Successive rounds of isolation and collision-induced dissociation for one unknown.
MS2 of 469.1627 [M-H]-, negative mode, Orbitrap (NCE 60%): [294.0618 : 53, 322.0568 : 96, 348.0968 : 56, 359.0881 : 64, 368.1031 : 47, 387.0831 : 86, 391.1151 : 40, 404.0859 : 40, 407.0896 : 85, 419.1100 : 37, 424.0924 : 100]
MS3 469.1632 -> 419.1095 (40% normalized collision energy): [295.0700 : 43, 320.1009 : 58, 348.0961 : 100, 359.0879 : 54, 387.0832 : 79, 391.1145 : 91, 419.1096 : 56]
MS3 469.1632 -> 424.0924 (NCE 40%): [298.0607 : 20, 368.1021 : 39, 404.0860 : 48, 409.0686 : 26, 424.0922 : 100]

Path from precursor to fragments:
C22H22FN6O5- -(C2H7F)-> C20H15N6O5-
1. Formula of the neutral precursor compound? C22H23FN6O5
2. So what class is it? Benzene and substituted derivatives / Aniline and substituted anilines
3. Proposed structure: COc1cc(Nc2ncc(F)c(Nc3ccc4c(n3)NC(=O)C(C)(C)O4)n2)cc(OC)c1OC
